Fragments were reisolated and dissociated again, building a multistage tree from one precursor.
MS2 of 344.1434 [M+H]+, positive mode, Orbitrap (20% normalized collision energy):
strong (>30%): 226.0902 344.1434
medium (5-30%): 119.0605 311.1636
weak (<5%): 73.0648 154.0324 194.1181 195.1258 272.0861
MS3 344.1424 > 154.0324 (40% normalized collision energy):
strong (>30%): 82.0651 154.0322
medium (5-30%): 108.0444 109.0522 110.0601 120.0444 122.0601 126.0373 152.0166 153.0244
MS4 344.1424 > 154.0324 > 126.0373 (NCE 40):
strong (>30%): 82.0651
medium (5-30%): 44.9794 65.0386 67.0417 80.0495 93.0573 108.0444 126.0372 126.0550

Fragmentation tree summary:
C18H22N3O2S+ -(C11H14N2O)-> C7H8NOS+ -(CO)-> C6H8NS+
Deduce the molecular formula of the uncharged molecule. C18H21N3O2S. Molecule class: Organoheterocyclic compounds / Benzimidazoles. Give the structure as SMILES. COCCCOc1ccnc(CSc2nc3ccccc3[nH]2)c1C.
